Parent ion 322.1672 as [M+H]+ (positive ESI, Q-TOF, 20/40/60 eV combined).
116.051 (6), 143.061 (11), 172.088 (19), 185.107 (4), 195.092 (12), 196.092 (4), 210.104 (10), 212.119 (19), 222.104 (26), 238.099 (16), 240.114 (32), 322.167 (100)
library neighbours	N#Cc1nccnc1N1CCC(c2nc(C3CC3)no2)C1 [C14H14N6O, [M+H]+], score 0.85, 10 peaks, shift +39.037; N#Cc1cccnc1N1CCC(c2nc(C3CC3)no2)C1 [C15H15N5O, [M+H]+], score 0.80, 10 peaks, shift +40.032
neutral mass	321.1590
candidate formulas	C7H22ClF2N9O (-1.5 ppm), C18H19N5O (+3.0 ppm), C18H27NS2 (+4.5 ppm), C12H24ClN5O3 (+9.8 ppm); 25 CHNOPSFCl formulas within 10 ppm
formula	C18H19N5O
precursor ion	C18H20N5O+
fragments	240.114 C14H14N3O+; 212.119 C13H14N3+; 172.088 C10H10N3+
smiles	N#Cc1cc2c(nc1N1CCC(c3nc(C4CC4)no3)C1)CCC2
